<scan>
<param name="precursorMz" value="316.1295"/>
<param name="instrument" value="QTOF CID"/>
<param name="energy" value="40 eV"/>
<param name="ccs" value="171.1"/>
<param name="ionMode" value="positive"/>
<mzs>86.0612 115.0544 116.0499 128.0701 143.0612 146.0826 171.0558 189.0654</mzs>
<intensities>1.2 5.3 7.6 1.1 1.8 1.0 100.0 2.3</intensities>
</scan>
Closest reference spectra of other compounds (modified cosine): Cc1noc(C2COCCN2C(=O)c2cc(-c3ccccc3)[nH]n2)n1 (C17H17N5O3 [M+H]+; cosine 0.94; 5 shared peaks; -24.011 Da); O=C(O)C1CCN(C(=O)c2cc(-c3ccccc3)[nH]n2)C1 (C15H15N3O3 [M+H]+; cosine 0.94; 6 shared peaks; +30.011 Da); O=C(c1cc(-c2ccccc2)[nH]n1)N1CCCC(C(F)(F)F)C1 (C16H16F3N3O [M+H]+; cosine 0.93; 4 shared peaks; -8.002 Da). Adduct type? [M+H]+. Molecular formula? C16H17N3O4. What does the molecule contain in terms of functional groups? carboxylic acid; amide; benzene ring; morpholine; pyrazole. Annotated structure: O=C(O)CC1CN(C(=O)c2cc(-c3ccccc3)[nH]n2)CCO1. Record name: 2-[4-(5-phenyl-1H-pyrazole-3-carbonyl)morpholin-2-yl]acetic acid.
